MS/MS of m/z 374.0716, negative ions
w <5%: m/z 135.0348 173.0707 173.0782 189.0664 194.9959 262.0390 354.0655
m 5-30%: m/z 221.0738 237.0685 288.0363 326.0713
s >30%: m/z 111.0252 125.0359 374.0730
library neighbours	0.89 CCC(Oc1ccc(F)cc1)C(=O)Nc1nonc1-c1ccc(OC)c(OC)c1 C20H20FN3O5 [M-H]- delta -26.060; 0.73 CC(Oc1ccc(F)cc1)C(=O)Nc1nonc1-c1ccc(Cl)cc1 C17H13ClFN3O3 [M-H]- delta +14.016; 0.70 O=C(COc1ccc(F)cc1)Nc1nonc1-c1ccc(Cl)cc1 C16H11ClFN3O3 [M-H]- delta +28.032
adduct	[M-H]-
formula	C18H15ClFN3O3
fragments	354.0655 C18H13ClN3O3-; 262.0390 C12H9ClN3O2-; 111.0252 C6H4FO-
smiles	CCC(Oc1ccccc1F)C(=O)Nc1nonc1-c1ccc(Cl)cc1
name	N-[4-(4-chlorophenyl)-1,2,5-oxadiazol-3-yl]-2-(2-fluorophenoxy)butanamide
instrument	Bruker timsTOF Pro 2
collision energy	20 eV
ccs	181.7
